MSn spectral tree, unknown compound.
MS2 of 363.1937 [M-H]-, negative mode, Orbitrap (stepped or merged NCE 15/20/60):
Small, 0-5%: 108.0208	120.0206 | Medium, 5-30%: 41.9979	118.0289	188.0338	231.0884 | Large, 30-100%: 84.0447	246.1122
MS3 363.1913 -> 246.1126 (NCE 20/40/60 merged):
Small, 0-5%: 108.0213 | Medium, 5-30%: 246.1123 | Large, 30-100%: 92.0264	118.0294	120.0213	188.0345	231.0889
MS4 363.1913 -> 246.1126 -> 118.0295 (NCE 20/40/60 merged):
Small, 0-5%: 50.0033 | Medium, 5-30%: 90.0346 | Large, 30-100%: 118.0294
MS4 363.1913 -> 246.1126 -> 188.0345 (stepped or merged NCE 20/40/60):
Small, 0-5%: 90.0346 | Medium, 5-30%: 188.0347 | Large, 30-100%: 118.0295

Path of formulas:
C19H27N2O5- -(C5H11NO2)-> C14H16NO3- -(C7H12O2)-> C7H4NO-
C19H27N2O5- -(C5H11NO2)-> C14H16NO3- -(C4H10)-> C10H6NO3-
1. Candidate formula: C19H28N2O5
2. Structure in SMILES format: COC(=O)CCCNC(=O)C(CC(C)C)NC(=O)c1ccc(OC)cc1
